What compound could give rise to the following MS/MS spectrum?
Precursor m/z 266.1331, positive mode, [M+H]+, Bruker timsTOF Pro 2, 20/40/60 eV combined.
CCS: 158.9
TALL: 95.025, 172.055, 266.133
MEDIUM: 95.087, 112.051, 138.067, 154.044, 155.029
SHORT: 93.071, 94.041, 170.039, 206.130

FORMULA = C13H19N3OS
SMILES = O=C(c1cc[nH]n1)N1CCSC2(CCCCC2)C1
NAME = 4-(1H-pyrazole-3-carbonyl)-1-thia-4-azaspiro[5.5]undecane
